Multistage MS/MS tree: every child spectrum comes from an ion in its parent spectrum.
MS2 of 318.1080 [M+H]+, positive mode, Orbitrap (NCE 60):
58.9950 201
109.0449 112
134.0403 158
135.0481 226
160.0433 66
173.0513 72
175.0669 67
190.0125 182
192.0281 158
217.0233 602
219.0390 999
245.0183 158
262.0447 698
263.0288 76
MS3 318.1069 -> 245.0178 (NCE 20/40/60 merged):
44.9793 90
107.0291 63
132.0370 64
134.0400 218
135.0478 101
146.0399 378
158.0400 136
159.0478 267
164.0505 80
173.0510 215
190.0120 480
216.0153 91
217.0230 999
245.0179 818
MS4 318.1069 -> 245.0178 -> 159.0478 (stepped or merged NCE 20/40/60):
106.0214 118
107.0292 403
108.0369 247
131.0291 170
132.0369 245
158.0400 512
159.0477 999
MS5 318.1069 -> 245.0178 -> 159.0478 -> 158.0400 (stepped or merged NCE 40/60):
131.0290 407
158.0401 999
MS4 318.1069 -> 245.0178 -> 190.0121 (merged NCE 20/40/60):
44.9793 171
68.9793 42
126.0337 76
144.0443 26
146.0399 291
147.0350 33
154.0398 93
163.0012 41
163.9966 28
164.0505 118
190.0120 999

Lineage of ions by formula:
C16H17FN3OS+ -(C4H11N)-> C12H6FN2OS+ -(C2HNO)-> C10H5FNS+
1. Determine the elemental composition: C16H16FN3OS
2. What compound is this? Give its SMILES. CC(C)(C)NC(=O)c1csc2nc(-c3ccc(F)cc3)cn12
